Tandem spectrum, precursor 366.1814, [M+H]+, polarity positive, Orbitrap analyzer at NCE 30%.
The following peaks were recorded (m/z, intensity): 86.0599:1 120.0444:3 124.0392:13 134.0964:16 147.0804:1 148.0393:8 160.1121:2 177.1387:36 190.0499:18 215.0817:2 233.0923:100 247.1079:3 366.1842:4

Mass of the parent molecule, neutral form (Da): 365.1739
Formula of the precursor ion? C21H24N3O3+
What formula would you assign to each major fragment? 233.0923 C12H13N2O3+; 190.0499 C10H8NO3+; 177.1387 C11H17N2+; 148.0393 C8H6NO2+; 134.0964 C9H12N+; 124.0392 C6H6NO2+; 120.0444 C7H6NO+
How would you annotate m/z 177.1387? C11H17N2+
Neutral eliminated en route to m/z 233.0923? C9H11N
From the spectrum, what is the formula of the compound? C21H23N3O3
RDBE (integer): 12
Which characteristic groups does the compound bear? amide; lactam; tertiary amine; benzene ring; piperazine
Candidate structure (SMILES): CN1CCN(C(=O)CC2Oc3ccccc3NC2=O)C(c2ccccc2)C1
